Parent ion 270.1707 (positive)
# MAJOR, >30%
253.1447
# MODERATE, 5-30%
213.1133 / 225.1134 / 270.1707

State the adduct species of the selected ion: [M+H]+
So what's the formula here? C15H19N5
Q: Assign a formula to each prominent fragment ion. 253.1447 C15H17N4+; 225.1134 C13H13N4+; 213.1133 C12H13N4+
Elucidated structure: Cc1ccc2nc(NCCCN)c3ncc(C)n3c2c1
Which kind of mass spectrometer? Orbitrap ID-X
Energy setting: 30% (normalized)
